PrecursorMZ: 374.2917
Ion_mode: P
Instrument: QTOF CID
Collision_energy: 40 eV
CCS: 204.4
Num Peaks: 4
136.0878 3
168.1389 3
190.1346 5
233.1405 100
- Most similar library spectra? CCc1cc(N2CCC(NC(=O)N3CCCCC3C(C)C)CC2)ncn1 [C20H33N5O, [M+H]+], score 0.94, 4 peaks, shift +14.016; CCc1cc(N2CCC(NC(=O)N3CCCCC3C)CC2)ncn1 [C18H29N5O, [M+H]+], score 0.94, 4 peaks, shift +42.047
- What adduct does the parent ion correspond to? [M+H]+
- Formula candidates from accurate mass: C21H35N5O (+0.7 ppm), C18H36FN5O2 (-2.4 ppm), C16H35F4N5 (+4.2 ppm), C20H39NO5 (+4.3 ppm), C18H39N5OS (-8.3 ppm); 9 CHNOPSFCl formulas within 10 ppm
- So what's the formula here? C21H35N5O
- Which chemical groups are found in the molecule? urea, piperidine, pyrimidine
- Top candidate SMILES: CCc1cc(N2CCC(NC(=O)N3CCCC(CC(C)C)C3)CC2)ncn1
